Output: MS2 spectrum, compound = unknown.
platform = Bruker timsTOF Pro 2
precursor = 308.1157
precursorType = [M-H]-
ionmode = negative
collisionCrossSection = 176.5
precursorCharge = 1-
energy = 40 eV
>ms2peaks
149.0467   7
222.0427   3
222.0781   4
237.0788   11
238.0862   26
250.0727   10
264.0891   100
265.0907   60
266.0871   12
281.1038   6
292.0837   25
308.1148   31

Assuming [M-H]-, what neutral mass results? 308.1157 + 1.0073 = 309.1230 Da.
Formula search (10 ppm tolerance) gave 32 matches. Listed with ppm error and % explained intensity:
C16H15N5O2 +1.3 ppm, 73%
C16H23NOS2 +2.8 ppm, 71%
C11H15F4N5O +5.5 ppm, 72%
Since C16H15N5O2 explains more fragment intensity than any rival, it was chosen (+1.3 ppm, RDBE 12).
Formulas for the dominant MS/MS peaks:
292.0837 C15H10N5O2-, loss of CH4
264.0891 C14H10N5O-, loss of C2H4O
250.0727 C13H8N5O-, loss of C3H6O
237.0788 C13H9N4O-, loss of C3H5NO
149.0467 C6H5N4O-, loss of C10H9NO
For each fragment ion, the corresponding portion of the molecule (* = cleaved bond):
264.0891 *Cc1cc(Nc2ncnc3onc(C)c23)ccc1N(*)C
250.0727 *c1cc(Nc2ncnc3onc(C)c23)ccc1N(*)C
237.0788 *Cc1cc(Nc2ncnc3onc(C)c23)ccc1*
149.0467 *Nc1ncnc2onc(C)c12
The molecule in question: 1-methyl-6-({3-methyl-[1,2]oxazolo[5,4-d]pyrimidin-4-yl}amino)-1,2,3,4-tetrahydroquinolin-2-one (C16H15N5O2), SMILES c12ccc(Nc3ncnc4onc(C)c34)cc1CCC(=O)N2C.
